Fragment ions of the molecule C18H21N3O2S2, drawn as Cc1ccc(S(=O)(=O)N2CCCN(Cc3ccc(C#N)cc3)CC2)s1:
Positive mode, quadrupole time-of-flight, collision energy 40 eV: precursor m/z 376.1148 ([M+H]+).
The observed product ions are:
strong (>30%): 116.0500 [C8H6N+]
medium (5-30%): 98.0842 [C5H10N2+] 99.0917 [C5H11N2+] 145.0764 [C9H9N2+] 160.9733 [C5H5O2S2+] 171.0923 [C11H11N2+] 173.1078 [C11H13N2+]
